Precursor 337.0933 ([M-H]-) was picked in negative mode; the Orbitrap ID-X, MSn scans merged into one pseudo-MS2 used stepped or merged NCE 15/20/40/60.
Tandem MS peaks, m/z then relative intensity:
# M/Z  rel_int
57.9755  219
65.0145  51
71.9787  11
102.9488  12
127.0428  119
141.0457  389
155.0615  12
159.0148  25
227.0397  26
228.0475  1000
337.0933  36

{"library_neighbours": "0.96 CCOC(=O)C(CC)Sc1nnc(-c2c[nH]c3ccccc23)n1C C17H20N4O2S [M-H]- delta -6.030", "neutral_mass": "338.1001", "formula": "C18H15FN4S", "fragments": "228.0475 C11H8N4S-, 65.0145 C3HN2-", "groups": "thioether; benzene ring; indole; aryl fluoride", "smiles": "Cn1c(SCc2ccc(F)cc2)nnc1-c1c[nH]c2ccccc12"}
